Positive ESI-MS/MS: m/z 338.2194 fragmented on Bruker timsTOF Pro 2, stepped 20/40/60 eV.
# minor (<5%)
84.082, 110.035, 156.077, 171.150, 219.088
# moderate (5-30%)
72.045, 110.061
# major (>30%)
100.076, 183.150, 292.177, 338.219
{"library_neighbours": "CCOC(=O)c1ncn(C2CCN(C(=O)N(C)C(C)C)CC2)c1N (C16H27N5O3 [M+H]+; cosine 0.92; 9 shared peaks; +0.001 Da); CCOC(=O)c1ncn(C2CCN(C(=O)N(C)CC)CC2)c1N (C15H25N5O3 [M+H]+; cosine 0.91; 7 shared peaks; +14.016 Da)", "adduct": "[M+H]+", "neutral_mass": "337.2114", "candidate_formulas": "C16H27N5O3 (+2.2 ppm), C14H32N3O4P (-2.7 ppm), C14H29F2N5S (+2.8 ppm), C11H28ClN9O (+4.7 ppm), C11H25F2N9O (-8.6 ppm); 16 CHNOPSFCl formulas within 10 ppm", "formula": "C16H27N5O3", "smiles": "CCOC(=O)c1ncn(C2CCN(C(=O)N(CC)CC)CC2)c1N"}
